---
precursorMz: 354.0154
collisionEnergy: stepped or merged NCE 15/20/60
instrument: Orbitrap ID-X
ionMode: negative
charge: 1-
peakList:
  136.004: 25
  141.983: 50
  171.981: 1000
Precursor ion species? [M+Cl]-
Identify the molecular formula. C12H14ClNO7
Functional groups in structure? alcohol; nitro; glycoside; benzene ring; aryl chloride
Structural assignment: CC1OC(Oc2ccc([N+](=O)[O-])cc2Cl)C(O)C(O)C1O
